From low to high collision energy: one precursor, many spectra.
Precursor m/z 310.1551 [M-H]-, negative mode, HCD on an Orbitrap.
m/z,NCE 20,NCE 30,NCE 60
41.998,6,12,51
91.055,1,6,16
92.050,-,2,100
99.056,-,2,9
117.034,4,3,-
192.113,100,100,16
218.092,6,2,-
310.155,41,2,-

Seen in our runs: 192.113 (C10H14N3O-) tops the low-energy scan, 92.050 (C6H6N-) tops the high-energy scan.
{"formula": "C18H21N3O2", "name": "6-Methyl-N-(3-phenylacetylamino-propyl)-nicotinamide", "smiles": "c1cc(C(=O)NCCCNC(=O)Cc2ccccc2)cnc1C"}
